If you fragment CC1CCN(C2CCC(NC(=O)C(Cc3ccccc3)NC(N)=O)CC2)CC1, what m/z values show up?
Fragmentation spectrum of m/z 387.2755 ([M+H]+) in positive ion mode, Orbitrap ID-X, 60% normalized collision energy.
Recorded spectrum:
56.0492 2
79.0538 3
81.0695 26
98.0961 18
100.1117 28
103.0537 3
120.0804 100
146.0597 5
163.0859 2
180.1747 3
197.2007 2
